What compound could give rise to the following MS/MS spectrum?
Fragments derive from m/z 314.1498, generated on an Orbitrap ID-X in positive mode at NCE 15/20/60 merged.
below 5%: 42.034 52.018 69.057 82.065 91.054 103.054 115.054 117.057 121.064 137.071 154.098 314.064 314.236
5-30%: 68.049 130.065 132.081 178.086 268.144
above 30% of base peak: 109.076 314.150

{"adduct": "[M+H]+", "formula": "C17H19N3O3", "smiles": "Cc1n[nH]c(C)c1CC(=O)N1Cc2ccccc2C(C(=O)O)C1"}
